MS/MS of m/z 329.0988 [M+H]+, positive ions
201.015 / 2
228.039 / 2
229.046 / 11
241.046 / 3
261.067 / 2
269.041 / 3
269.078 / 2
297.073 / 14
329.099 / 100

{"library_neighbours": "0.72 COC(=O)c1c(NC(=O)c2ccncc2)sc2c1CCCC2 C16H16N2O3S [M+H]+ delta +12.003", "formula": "C14H20N2O3S2", "smiles": "O=C(OC)C(CC)Sc1nc2c(c(=O)n1CC)SC(C)C2", "instrument": "Orbitrap ID-X", "collision_energy": "20% (normalized)"}
